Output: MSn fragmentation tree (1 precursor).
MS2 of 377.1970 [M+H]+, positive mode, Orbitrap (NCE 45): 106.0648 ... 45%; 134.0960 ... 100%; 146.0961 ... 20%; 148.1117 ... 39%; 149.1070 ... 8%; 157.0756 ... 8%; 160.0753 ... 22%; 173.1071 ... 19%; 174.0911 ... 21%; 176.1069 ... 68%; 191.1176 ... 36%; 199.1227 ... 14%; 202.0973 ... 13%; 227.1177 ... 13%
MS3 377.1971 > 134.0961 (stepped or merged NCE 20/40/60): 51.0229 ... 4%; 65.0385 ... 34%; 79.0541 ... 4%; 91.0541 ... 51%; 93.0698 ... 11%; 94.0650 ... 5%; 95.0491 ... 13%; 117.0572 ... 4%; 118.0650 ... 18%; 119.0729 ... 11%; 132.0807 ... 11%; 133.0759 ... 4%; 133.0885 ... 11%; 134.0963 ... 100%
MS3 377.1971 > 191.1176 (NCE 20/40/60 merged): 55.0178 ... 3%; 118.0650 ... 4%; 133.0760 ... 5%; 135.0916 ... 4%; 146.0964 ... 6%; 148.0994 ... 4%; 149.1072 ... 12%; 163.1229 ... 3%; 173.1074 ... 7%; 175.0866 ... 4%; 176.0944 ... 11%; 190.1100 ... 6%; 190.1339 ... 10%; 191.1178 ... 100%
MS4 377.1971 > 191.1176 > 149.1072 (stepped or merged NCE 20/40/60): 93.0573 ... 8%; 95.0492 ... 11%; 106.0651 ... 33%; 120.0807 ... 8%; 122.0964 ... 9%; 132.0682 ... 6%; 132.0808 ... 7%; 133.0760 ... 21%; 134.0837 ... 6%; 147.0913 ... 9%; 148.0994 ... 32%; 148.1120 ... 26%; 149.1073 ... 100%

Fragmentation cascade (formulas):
C22H25N4O2+ -(C13H13N3O2)-> C9H12N+
Formula	C22H24N4O2
Smiles	CN(C)c1cccc(CCc2nc(C3CC(=O)N(c4ccccc4)C3)no2)c1
Name	4-(5-{2-[3-(dimethylamino)phenyl]ethyl}-1,2,4-oxadiazol-3-yl)-1-phenylpyrrolidin-2-one
